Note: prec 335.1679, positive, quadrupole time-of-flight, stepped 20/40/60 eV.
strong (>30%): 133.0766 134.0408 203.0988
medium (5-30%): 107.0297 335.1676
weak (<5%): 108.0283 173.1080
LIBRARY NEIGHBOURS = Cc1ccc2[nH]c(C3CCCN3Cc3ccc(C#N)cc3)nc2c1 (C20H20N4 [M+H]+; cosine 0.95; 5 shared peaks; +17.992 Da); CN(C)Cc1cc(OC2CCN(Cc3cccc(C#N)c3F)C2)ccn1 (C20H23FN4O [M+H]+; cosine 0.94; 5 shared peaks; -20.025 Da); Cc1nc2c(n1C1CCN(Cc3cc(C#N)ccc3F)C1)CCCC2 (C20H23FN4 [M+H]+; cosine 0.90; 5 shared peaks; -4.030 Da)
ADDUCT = [M+H]+
CANDIDATE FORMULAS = C19H26O3S (+1.1 ppm), C9H24F2N6O3S (+2.3 ppm), C20H19FN4 (+3.7 ppm), C11H23ClN8O2 (-7.9 ppm), C14H24F2N4OS (-9.8 ppm); 40 CHNOPSFCl formulas within 10 ppm
FORMULA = C20H19FN4
FRAGMENTS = 203.0988 C12H12FN2+; 134.0408 C8H5FN+; 133.0766 C8H9N2+; 107.0297 C7H4F+
SMILES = Cc1ccc2[nH]c(C3CCCN3Cc3cccc(C#N)c3F)nc2c1
